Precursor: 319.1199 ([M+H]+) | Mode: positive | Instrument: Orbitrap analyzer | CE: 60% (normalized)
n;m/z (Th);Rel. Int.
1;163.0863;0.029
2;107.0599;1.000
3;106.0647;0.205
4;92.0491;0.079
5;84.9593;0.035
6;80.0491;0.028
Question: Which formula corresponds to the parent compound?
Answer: C17H19ClN2O2
Question: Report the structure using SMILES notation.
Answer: Cc1cc(OC(C)C(=O)NCc2cccnc2)cc(C)c1Cl
